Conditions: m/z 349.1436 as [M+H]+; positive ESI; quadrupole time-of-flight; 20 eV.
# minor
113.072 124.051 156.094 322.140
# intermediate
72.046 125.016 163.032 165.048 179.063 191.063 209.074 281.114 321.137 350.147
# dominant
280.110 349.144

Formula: C17H21ClN4O2. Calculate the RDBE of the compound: 9. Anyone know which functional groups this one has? amide; benzene ring; aryl chloride. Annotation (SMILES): O=C(CCn1ccnn1)NCC1(c2cccc(Cl)c2)CCOCC1.
